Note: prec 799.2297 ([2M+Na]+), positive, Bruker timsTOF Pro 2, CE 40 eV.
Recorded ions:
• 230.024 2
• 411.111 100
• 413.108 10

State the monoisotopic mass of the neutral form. 388.1205
Chemical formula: C18H20N4O4S
Predicted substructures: methoxy; sulfonamide; benzene ring; pyridine; pyrrolidine
Candidate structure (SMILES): COC1CC(c2nc(C)no2)N(S(=O)(=O)c2cccc3cc(C)cnc23)C1
